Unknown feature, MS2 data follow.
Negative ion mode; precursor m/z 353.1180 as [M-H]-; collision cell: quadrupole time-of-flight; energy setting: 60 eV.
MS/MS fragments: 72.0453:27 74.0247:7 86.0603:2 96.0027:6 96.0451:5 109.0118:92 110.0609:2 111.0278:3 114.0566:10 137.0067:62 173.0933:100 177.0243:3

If [M-H]- is correct, the neutral compound is 353.1180 + 1.0073 = 354.1253 Da.
Accurate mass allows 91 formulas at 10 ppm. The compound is C16H22N2O5S (+0.9 ppm, 7 rings plus double bonds).
Identify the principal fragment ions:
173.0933 C7H13N2O3-, loss of C9H8O2S
137.0067 C7H5OS-, loss of C9H16N2O4
114.0566 C5H8NO2-, loss of C11H13NO3S
109.0118 C6H5S-, loss of C10H16N2O5
96.0027 C5H4S-, loss of C11H17N2O5
74.0247 C2H4NO2-, loss of C14H17NO3S; glycinate
72.0453 C3H6NO-, loss of C13H15NO4S
For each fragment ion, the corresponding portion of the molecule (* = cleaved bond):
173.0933 *N1CCOC(CN(*)CC(=O)O)C1
137.0067 *C(=O)Cc1ccc(C)s1
109.0118 *Cc1ccc(C)s1
96.0027 *c1ccc(C)s1
We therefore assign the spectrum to CC(=O)N(CC(=O)O)CC1CN(C(=O)Cc2ccc(C)s2)CCO1, a compound of formula C16H22N2O5S.
